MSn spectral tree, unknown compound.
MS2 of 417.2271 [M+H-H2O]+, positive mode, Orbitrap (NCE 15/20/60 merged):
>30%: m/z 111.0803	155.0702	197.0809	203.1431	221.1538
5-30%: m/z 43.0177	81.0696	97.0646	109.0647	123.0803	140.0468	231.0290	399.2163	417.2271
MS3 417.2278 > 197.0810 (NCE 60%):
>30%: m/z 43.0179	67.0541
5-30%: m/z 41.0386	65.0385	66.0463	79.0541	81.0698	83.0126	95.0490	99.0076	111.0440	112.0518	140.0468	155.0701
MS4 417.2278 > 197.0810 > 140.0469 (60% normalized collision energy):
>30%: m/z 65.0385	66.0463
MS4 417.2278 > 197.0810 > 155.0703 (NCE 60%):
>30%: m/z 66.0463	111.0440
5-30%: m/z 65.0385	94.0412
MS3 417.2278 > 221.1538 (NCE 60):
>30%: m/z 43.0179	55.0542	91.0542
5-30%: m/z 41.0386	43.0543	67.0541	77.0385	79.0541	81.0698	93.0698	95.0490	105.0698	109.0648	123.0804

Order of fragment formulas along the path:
C24H33O6+ -(C14H20O2)-> C10H13O4+ -(C3H5O)-> C7H8O3+
C24H33O6+ -(C14H20O2)-> C10H13O4+ -(C2H2O)-> C8H11O3+
C24H33O6+ -(C10H12O4)-> C14H21O2+
1. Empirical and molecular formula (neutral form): C24H34O7
2. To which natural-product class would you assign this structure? Polyketides; Linear polyketides
3. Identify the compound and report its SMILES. COc1c(C)c(C(C)(O)C(O)C(C)=CC(C)=CC2(C)OC(C)C3(C)OC23)oc(=O)c1C
4. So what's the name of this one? Verrucosidinol
